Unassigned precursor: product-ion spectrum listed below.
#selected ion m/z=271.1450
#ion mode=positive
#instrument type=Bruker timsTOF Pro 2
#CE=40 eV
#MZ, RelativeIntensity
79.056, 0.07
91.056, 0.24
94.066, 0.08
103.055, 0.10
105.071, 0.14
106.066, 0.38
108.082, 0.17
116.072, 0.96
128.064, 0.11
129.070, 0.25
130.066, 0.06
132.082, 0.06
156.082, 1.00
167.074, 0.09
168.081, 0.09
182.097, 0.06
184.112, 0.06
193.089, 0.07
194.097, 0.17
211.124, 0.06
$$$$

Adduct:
[M+H]+
Suggest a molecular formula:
C16H18N2O2
Suggested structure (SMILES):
COCC(=O)N1CCn2cccc2C1c1ccccc1
